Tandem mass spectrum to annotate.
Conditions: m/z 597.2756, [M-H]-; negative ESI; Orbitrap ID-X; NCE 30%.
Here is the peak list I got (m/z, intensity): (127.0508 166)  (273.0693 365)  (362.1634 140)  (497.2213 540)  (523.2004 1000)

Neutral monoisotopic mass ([M-H]-): 597.2756 + 1.0073 = 598.2829 Da
Tolerance 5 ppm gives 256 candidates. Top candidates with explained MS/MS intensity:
C21H47ClN4O13 +0.1 ppm, 86%
C32H48Cl2O6 +0.1 ppm, 86%
C20H47N4O14P +0.4 ppm, 86%
C31H48ClO7P +0.4 ppm, 92%
C31H42N4O6S +0.6 ppm, 100%
Peak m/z 127.0508 is consistent with C5H7N2O2-, a subformula of C31H42N4O6S but not of C31H48ClO7P.
Assigned: C31H42N4O6S; ppm error +0.6; rings + double bonds 13.
Going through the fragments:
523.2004 C27H31N4O5S-, loss of C4H10O
497.2213 C26H33N4O4S-, loss of C5H8O2 (Boc group as isobutene + CO2)
273.0693 C14H13N2O2S-, loss of C17H28N2O4
127.0508 C5H7N2O2-, loss of C26H34N2O4S
These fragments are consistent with cIAP1 ligand 1, C31H42N4O6S (CC(C(=O)NC(C(=O)N1CCCC1c1nc(C(=O)c2cccc(O)c2)cs1)C1CCCCC1)N(C)C(=O)OC(C)(C)C).
